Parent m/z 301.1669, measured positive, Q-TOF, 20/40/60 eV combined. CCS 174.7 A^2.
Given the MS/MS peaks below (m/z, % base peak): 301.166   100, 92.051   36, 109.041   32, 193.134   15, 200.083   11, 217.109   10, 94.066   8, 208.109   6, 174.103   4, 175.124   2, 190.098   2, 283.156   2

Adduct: [M+H]+
Fragments: 193.134 C11H17N2O+; 109.041 C5H5N2O+; 92.051 C6H6N+
Formula: C16H20N4O2
Rdbe: 9
Name: 3-methyl-N-[(oxolan-2-yl)methyl]-N-[(pyridin-3-yl)methyl]-1H-pyrazole-5-carboxamide
Smiles: Cc1cc(C(=O)N(Cc2cccnc2)CC2CCCO2)[nH]n1
